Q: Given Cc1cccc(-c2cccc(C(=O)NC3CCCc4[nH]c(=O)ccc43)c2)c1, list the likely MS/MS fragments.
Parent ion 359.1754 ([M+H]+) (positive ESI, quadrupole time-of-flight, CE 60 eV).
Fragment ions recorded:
strong (>30%): 103.0544 130.0654 [C9H8N+] 148.0762 [C9H10NO+]
medium (5-30%): 77.0387 [C6H5+] 120.0813 [C8H10N+] 128.0495 [C9H6N+] 131.0499 [C9H7O+] 133.0527 [C8H7NO+] 152.0624 [C12H8+] 154.0780 [C12H10+] 167.0860 [C13H11+] 169.1022 [C13H13+]
weak (<5%): 91.0540 [C7H7+] 93.0696 [C7H9+] 105.0696 141.0705 146.0594 [C9H8NO+] 153.0709 [C12H9+] 165.0695 [C13H9+] 166.0763 [C13H10+]
Collision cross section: 202.7
